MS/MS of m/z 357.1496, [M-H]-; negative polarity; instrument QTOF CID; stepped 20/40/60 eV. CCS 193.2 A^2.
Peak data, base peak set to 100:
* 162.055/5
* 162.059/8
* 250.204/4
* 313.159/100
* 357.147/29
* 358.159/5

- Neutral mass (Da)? 358.1562
- Give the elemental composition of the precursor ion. C16H25N2O5S-
- Determine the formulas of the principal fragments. 313.159 C15H25N2O3S-; 162.059 C6H12NO2S-
- Can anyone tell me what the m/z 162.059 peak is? C6H12NO2S-
- Neutral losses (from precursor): CO2 (carbon dioxide) to 313.159
- what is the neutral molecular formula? C16H26N2O5S
- Degree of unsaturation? 5
- Moieties: carboxylic acid; amide; sulfonamide; pyrrolidine
- 2D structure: CCC1C(C(=O)O)CCN1S(=O)(=O)C1CN(C(=O)C2CCCC2)C1
